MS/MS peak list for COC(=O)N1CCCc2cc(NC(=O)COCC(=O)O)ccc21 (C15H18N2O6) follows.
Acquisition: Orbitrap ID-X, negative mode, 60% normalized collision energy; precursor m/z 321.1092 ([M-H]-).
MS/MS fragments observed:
[173.071,100.0] C10H9N2O-
[205.097,44.4] C11H13N2O2-
[217.097,35.1] C12H13N2O2-
[218.105,33.2]
[72.992,12.7] C2HO3-
[146.084,11.9] C9H10N2-
[71.013,9.9] C3H3O2-
[277.119,5.9] C14H17N2O4-
